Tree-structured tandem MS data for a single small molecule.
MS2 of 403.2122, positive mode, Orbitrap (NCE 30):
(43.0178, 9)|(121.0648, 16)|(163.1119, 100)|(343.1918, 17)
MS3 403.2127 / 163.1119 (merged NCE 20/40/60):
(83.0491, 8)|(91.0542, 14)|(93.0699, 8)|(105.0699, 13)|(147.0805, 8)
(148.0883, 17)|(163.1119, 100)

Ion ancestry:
C23H31O6+, minus C12H16O5 gives C11H15O+
Adduct	[M+H]+
Formula	C23H30O6
Class	Lipids and lipid-like molecules > Steroids and steroid derivatives > Pregnane steroids
Name	Cortisone acetate
Smiles	C1CC2(C)C(=CC1=O)CCC1C2C(=O)CC2(C)C1CCC2(O)C(=O)COC(C)=O
